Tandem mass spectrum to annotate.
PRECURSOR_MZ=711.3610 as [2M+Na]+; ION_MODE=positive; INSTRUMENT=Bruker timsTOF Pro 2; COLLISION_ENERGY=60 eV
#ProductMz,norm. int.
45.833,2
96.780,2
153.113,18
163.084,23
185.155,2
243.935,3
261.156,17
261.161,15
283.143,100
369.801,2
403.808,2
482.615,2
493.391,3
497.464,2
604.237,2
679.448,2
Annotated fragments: 283.143 C15H20N2NaO2+, 163.084 C7H12N2NaO+, 153.113 C7H13N4+. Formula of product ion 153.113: C7H13N4+. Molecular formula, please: C18H24N4O3. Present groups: amide; tertiary amine; benzene ring; piperazine. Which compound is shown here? 2-(2,5-dimethylphenoxy)-1-[4-methyl-3-(3-methyl-1,2,4-oxadiazol-5-yl)piperazin-1-yl]ethan-1-one. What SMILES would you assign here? Cc1ccc(C)c(OCC(=O)N2CCN(C)C(c3nc(C)no3)C2)c1.
